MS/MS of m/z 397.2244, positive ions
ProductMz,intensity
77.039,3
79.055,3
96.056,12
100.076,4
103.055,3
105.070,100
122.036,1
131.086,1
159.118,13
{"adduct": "[M+H]+", "formula": "C22H28N4O3", "fragments": "159.118 C12H15+, 105.070 C8H9+, 96.056 C4H6N3+", "smiles": "C(=O)(Nc1ccn(CC(=O)N2CCOCC2)n1)C1(c2cccc(C)c2)CCCC1", "name": "1-(3-methylphenyl)-N-{1-[2-(morpholin-4-yl)-2-oxoethyl]-1H-pyrazol-3-yl}cyclopentane-1-carboxamide", "instrument": "Bruker timsTOF Pro 2", "collision_energy": "60 eV", "ccs": "207.5"}
